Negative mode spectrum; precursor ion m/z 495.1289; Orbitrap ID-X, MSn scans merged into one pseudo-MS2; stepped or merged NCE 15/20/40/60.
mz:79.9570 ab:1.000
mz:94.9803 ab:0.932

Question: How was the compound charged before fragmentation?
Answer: [M+Cl]-
Question: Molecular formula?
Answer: C19H26F2N4O5S
Question: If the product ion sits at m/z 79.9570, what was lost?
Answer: C19H26ClF2N4O2
Question: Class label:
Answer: Piperazines
Question: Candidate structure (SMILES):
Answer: C1CN(C(=O)OCC)CCN1c1nc(F)c2c(c1F)S(=O)(=O)CCN2CC1CCCO1
